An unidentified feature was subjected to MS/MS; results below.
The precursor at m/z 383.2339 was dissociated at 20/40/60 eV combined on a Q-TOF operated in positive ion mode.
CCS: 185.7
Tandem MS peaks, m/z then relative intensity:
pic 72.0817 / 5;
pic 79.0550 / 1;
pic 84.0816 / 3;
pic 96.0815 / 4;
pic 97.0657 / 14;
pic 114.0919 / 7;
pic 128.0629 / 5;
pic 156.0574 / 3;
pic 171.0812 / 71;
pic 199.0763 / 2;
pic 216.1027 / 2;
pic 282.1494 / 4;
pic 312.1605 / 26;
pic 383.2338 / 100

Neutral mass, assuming [M+H]+: 383.2339 - 1.0073 = 382.2266 Da.
Only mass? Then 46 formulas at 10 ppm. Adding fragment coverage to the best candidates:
C16H30N8OS +0.8 ppm, 100%
C23H30N2O3 +2.6 ppm, 100%
C17H31N6O2P +5.3 ppm, 99%
C16H27FN8O2 +6.6 ppm, 99%
C18H28F2N6O -6.9 ppm, 78%
Rather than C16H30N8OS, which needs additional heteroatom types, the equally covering C23H30N2O3 is selected (+2.6 ppm, RDBE 10).
Peak-by-peak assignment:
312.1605 C19H22NO3+, loss of pyrrolidine (C4H9N)
171.0812 C12H11O+, loss of C11H20N2O2
128.0629 C10H8+, loss of C13H23N2O3
114.0919 C6H12NO+, loss of C17H19NO2
97.0657 C6H9O+, loss of C17H22N2O2
96.0815 C6H10N+, loss of C17H21NO3
72.0817 C4H10N+, loss of C19H21NO3
Proposed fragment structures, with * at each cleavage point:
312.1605 *C1(CNC(=O)Cc2cccc3ccc(OC)cc23)CCOCC1
171.0812 *Cc1cccc2ccc(OC)cc12
128.0629 *c1ccc2cccc(*)c2c1
114.0919 *NCC1(*)CCOCC1
The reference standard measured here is 2-(7-methoxynaphthalen-1-yl)-N-{[4-(pyrrolidin-1-yl)oxan-4-yl]methyl}acetamide, C23H30N2O3, COc1ccc2cccc(CC(=O)NCC3(N4CCCC4)CCOCC3)c2c1.
